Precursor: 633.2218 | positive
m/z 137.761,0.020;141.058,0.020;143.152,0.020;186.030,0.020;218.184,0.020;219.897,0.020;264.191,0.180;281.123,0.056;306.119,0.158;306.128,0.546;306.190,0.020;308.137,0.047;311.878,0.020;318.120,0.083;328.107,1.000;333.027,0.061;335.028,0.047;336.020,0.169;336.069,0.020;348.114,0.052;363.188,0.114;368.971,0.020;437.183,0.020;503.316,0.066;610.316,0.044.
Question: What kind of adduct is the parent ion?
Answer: [2M+Na]+
Question: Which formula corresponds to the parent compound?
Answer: C15H16FN3O3
Question: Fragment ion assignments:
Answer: 328.107 C15H16FN3NaO3+
Question: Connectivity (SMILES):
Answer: c1cccc(-c2nc(CNC(=O)C3COC(C)C3)no2)c1F
Question: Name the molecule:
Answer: N-{[5-(2-fluorophenyl)-1,2,4-oxadiazol-3-yl]methyl}-5-methyloxolane-3-carboxamide
Question: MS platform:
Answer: Bruker timsTOF Pro 2
Question: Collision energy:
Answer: 20 eV
Question: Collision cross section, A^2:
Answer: 230.4
